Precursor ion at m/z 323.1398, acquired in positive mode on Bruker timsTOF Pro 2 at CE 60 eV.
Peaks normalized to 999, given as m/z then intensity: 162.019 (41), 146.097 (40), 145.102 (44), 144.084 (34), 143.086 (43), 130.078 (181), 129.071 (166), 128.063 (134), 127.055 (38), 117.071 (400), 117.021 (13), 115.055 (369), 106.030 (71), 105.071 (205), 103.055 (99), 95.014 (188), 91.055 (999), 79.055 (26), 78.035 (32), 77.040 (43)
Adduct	[M+H]+
Formula	C19H18N2O3
Precursor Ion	C19H19N2O3+
Smiles	O=C(c1cc(-c2ccco2)on1)N1CCC(c2ccccc2)CC1
